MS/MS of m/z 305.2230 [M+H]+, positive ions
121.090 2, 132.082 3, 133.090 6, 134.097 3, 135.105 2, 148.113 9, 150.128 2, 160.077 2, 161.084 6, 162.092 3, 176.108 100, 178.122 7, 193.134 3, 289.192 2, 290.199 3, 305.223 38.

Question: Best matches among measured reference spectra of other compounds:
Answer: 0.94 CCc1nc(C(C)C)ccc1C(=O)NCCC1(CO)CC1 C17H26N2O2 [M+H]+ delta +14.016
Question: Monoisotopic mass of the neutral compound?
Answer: 304.2151
Question: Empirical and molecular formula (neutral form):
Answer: C18H28N2O2
Question: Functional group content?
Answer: amide, pyridine
Question: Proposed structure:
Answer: CCc1nc(C(C)C)ccc1C(=O)NCC1(C)CCOCC1
Question: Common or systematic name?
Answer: 2-ethyl-N-[(4-methyloxan-4-yl)methyl]-6-(propan-2-yl)pyridine-3-carboxamide
Question: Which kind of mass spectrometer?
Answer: Bruker timsTOF Pro 2
Question: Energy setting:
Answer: 40 eV
Question: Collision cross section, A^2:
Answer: 183.1
